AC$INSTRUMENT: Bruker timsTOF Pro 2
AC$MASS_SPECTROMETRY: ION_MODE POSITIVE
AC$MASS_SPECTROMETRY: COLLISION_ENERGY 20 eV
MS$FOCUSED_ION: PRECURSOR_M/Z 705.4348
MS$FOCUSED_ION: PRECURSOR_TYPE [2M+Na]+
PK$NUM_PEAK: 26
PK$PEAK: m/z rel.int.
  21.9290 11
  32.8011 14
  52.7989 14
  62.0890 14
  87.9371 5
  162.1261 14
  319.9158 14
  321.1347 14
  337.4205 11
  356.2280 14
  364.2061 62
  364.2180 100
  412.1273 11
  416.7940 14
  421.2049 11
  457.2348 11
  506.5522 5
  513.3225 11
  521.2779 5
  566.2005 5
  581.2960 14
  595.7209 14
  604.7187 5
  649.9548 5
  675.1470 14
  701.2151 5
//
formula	C19H27N5O
smiles	c1cncc(Cn2cc(CN3CCOC(C4CCCCC4)C3)nn2)c1
